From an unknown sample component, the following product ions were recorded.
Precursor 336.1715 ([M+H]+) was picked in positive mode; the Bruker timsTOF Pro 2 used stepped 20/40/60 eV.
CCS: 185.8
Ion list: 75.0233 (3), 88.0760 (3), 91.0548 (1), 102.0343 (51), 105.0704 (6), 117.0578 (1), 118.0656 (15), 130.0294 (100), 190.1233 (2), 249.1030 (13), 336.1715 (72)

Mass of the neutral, [M+H]+ basis: 336.1715 - 1.0073 = 335.1642 Da
Of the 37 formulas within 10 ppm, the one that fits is C20H21N3O2 (+2.5 ppm, RDBE 12).
So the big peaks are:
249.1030 C16H13N2O+, loss of C4H9NO
130.0294 C8H4NO+, loss of C12H18N2O
118.0656 C8H8N+, loss of C12H14N2O2
105.0704 C8H9+, loss of C12H13N3O2
102.0343 C7H4N+, loss of C13H18N2O2
Q: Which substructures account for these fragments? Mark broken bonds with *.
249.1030 *Cc1ccccc1CNC(=O)c1ccc(C#N)cc1
130.0294 *C(=O)c1ccc(C#N)cc1
118.0656 *Cc1ccccc1CN*
105.0704 *Cc1ccccc1C*
Output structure N#Cc1ccc(C(=O)NCc2ccccc2CN2CCC(O)C2)cc1, formula C20H21N3O2.
